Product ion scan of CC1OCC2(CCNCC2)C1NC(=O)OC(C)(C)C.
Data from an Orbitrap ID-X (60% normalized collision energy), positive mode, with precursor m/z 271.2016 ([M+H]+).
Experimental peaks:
42.0338: 0.07, 43.0178: 0.07, 44.0495: 0.10, 56.0494: 0.13, 57.0698: 0.12, 70.0650: 0.08, 74.0599: 0.25, 82.0650: 0.16, 94.0650: 0.06, 95.0854: 0.09, 96.0806: 0.51, 107.0854: 0.12, 110.0963: 0.15, 124.1119: 0.77, 136.1120: 0.17, 153.1385: 0.12, 154.1224: 0.53, 171.1492: 1.00, 197.1284: 0.15, 215.1390: 0.52
